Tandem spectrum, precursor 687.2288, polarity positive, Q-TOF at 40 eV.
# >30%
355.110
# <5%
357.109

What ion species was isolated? [2M+Na]+. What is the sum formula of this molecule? C17H20N2O3S. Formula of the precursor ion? C34H40N4NaO6S2+.
